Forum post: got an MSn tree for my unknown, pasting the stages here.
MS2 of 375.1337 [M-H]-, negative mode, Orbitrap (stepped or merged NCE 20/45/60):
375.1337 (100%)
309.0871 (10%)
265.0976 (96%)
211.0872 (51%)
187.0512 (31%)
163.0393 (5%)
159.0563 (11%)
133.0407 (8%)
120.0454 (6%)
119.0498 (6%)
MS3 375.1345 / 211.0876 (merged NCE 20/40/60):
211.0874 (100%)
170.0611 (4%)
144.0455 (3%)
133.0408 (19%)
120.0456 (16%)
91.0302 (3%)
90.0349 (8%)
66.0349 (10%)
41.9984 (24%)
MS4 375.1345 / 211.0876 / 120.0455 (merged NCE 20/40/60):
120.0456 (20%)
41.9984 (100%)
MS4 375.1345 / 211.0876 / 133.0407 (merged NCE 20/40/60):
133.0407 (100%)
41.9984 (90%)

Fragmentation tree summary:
C22H19N2O4-, minus C9H8O3 gives C13H11N2O-, minus C6H5N gives C7H6NO-
C22H19N2O4-, minus C9H8O3 gives C13H11N2O-, minus C6H6 gives C7H5N2O-
FORMULA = C22H20N2O4
SMILES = O=C(Nc1cccc(NC(=O)C2C3CC4OC(=O)C2C4C3)c1)c1ccccc1
